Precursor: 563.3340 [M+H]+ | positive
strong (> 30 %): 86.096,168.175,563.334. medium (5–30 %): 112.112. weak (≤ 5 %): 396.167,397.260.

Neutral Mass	562.3268
Formula	C31H42N6O4
Smiles	CCN1C(C)(C)CC(Oc2ccc(C(=O)Nc3ccc(NC(=O)Nc4cc(C(C)(C)C)on4)cc3)nc2)CC1(C)C
Instrument	Orbitrap ID-X
Collision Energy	20% (normalized)
